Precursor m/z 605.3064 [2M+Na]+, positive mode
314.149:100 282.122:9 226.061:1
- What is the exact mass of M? 291.1583
- Which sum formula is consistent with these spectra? C15H21N3O3
- Fragment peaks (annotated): 314.149 C15H21N3NaO3+; 282.122 C14H17N3NaO2+
- SMILES: COC(C)(C)CC(=O)Nc1ccc(N2CCCC2=O)cn1
- Instrument: Bruker timsTOF Pro 2
- Which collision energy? 40 eV
- CCS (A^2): 244.4
